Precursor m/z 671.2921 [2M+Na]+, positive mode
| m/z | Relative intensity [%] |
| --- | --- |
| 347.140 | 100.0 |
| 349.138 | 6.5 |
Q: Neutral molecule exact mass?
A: 324.1508
Q: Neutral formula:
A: C16H24N2O3S
Q: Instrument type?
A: Bruker timsTOF Pro 2
Q: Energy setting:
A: 60 eV
Q: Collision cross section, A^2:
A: 249.3
